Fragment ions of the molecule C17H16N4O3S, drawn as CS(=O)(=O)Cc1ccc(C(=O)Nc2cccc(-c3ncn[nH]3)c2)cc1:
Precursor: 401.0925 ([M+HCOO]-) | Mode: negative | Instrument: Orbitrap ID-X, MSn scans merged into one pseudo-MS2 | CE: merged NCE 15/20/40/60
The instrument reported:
355.087;1.000 = C17H15N4O3S-,158.059;0.601,276.101;0.527,185.046;0.509 = C9H5N4O-,291.125;0.087,173.083;0.046,131.049;0.034,275.093;0.029 = C16H11N4O-
